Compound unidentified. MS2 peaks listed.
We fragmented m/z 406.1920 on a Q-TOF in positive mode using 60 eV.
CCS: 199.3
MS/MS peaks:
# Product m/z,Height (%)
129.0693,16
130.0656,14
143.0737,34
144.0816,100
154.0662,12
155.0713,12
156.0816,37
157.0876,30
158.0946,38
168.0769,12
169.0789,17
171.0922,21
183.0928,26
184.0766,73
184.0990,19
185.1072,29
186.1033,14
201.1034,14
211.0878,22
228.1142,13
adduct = [M+H]+
formula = C19H27N5O3S
smiles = CCC(CC)NC(=O)c1nnn(-c2cccc3c2CCN(S(C)(=O)=O)C3)c1C
